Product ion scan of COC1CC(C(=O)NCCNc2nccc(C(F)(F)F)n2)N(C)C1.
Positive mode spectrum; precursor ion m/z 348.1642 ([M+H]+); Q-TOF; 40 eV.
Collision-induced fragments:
mz,intensity
82.066,871
114.092,999
CCS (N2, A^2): 173.3
